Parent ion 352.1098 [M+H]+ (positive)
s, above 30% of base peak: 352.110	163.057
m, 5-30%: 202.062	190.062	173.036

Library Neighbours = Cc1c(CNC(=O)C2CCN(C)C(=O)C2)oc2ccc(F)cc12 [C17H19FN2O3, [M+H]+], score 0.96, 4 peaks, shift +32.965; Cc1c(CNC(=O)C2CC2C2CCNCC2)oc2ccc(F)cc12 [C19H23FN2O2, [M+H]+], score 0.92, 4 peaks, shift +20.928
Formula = C19H14FN3O3
Fragments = 163.057 C10H8FO+
Smiles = Cc1c(CNC(=O)c2n[nH]c(=O)c3ccccc23)oc2ccc(F)cc12
Instrument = Bruker timsTOF Pro 2
Collision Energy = 20 eV
Ccs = 259.3
